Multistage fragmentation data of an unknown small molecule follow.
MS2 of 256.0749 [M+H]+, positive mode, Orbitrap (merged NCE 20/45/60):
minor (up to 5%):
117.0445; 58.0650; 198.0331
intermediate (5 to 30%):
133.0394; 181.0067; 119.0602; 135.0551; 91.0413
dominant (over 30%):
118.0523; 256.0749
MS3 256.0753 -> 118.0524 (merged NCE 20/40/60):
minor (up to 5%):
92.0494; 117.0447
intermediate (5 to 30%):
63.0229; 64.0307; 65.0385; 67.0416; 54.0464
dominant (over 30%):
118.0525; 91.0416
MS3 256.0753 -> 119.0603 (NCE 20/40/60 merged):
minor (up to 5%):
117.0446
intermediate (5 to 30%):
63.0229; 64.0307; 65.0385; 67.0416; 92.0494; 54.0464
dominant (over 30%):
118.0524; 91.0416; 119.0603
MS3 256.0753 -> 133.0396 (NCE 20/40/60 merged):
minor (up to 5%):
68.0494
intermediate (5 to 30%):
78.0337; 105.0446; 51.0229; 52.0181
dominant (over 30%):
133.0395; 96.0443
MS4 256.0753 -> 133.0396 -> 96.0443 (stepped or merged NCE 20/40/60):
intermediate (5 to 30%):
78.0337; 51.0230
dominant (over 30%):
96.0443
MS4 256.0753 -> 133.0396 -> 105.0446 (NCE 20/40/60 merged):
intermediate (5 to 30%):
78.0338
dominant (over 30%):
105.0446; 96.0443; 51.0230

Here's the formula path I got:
C10H14N3O3S+ -(C3H8NO3S)-> C7H6N2+
C10H14N3O3S+ -(C3H7NO3S)-> C7H7N2+
Which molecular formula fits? C10H13N3O3S. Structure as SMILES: CC(O)CNS(=O)(=O)c1c[nH]c2ncccc12.
